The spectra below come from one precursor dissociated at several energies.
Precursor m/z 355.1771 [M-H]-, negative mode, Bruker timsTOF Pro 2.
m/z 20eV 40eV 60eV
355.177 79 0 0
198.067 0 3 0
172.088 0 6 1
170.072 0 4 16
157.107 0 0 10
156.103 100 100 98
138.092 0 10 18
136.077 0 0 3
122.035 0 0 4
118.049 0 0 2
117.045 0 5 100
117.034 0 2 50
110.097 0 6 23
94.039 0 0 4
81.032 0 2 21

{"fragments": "170.072 C10H8N3-; 156.103 C8H14NO2-; 138.092 C8H12NO-; 110.097 C7H12N-", "formula": "C19H24N4O3", "name": "3-{1-[3-(4-phenyl-4H-1,2,4-triazol-3-yl)propanoyl]piperidin-2-yl}propanoic acid", "smiles": "n1(-c2ccccc2)cnnc1CCC(=O)N1CCCCC1CCC(=O)O"}
